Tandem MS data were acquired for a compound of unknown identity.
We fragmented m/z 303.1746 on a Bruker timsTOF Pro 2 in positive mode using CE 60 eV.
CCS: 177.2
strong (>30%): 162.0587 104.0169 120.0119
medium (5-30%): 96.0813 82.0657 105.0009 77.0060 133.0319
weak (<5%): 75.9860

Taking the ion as [M+H]+, the neutral mass is 303.1746 - 1.0073 = 302.1673 Da.
The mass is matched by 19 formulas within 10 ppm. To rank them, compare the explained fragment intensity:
C14H26N2O3S +3.0 ppm, 97%
C12H20F2N6O +2.2 ppm, 28%
C9H24F2N6OS -9.0 ppm, 20%
C15H19FN6 +6.0 ppm, 13%
C11H22N6O4 -9.7 ppm, 13%
Formula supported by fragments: C14H26N2O3S, +3.0 ppm, RDBE 3.
Key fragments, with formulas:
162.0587 C6H12NO2S+, loss of C8H15NO
120.0119 C3H6NO2S+, loss of C11H21NO
105.0009 C3H5O2S+, loss of C11H22N2O
104.0169 C3H6NOS+, loss of C11H21NO2
96.0813 C6H10N+, loss of C8H17NO3S
82.0657 C5H8N+, loss of C9H19NO3S
77.0060 C2H5OS+, loss of C12H22N2O2
The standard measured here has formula C14H26N2O3S and structure CC1CS(=O)(=O)CCN1CC(=O)N(C)C1CCCCC1.
